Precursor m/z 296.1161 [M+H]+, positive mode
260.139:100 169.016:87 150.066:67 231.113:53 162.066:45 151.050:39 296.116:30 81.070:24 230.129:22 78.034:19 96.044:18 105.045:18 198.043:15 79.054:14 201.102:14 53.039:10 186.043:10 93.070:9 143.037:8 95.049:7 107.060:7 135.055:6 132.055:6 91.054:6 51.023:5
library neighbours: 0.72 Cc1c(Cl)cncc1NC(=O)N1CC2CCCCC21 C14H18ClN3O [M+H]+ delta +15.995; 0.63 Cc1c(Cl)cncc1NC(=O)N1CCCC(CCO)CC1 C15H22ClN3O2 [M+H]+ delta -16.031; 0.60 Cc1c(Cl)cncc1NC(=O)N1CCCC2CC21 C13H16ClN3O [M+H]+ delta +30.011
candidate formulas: C14H18ClN3O2 (+0.2 ppm), C11H21NO6S (-0.5 ppm), C7H17F4N5OS (-0.6 ppm), C12H14FN5O3 (+2.6 ppm), C10H19FN3O4P (-3.0 ppm); 14 CHNOPSFCl formulas within 5 ppm
formula: C14H18ClN3O2
neutral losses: ClH (hydrogen chloride) to 260.139
smiles: C1CC2(CCOCC2)N1C(=O)Nc1cncc(Cl)c1C
instrument: Orbitrap ID-X, MSn scans merged into one pseudo-MS2
collision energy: stepped or merged NCE 15/20/40/60
